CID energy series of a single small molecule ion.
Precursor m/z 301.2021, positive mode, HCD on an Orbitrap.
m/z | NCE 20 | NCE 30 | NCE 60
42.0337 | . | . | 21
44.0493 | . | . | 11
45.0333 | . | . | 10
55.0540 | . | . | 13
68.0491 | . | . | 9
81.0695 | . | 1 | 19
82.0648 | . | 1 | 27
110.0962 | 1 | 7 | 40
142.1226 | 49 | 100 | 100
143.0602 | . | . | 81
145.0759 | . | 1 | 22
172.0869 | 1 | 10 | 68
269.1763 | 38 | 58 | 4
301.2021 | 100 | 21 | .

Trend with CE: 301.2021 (C17H25N4O+) dominant early, 142.1226 (C8H16NO+) dominant late.
Anyone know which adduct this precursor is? [M+H]+. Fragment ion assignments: 269.1763 C16H21N4+; 172.0869 C10H10N3+; 145.0759 C9H9N2+; 143.0602 C9H7N2+; 142.1226 C8H16NO+; 110.0962 C7H12N+; 82.0648 C5H8N+; 81.0695 C6H9+. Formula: C17H24N4O. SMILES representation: COCC1(CNc2nc3ccccc3nc2C)CCNCC1.
